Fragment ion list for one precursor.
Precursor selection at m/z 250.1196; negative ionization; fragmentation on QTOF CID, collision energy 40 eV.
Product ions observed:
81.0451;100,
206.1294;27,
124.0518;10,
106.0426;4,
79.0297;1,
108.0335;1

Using [M-H]-, the arithmetic 250.1196 + 1.0073 gives 251.1269 Da for M.
Accurate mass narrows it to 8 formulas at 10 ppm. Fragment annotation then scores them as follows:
C10H19F2N3S +0.4 ppm, 71%
C12H17N3O3 -0.5 ppm, 100%
C7H18ClN7O +2.9 ppm, 73%
C9H18FN3O4 -5.0 ppm, 91%
C10H16F3N3O +9.3 ppm, 81%
Formula C12H17N3O3 matches the most product ion signal (-0.5 ppm, 6 rings plus double bonds).
Explained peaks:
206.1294 C11H16N3O-, loss of carbon dioxide (CO2)
124.0518 C5H6N3O-, loss of C7H10O2
106.0426 C5H4N3-, loss of C7H12O3
81.0451 C4H5N2-, loss of C8H11NO3
Assign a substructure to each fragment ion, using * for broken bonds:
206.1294 *CC1CCCCN1C(=O)c1n[nH]cc1C
124.0518 *N(*)C(=O)c1n[nH]cc1C
81.0451 *c1n[nH]cc1C
Confirmed: Cc1c[nH]nc1C(=O)N1CCCCC1CC(=O)O (C12H17N3O3).
